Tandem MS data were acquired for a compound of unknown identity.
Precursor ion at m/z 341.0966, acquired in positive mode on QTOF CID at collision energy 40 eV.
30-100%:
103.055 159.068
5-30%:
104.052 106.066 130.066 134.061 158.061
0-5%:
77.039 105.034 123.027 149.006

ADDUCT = [M+H]+
NEUTRAL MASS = 340.0882
DIAGNOSTIC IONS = 77.039 = phenyl
FORMULA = C18H16N2O3S
RDBE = 12
GROUPS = amide, benzene ring
SMILES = c1cc(CS(=O)Cc2coc(-c3ccccc3)n2)ccc1C(N)=O
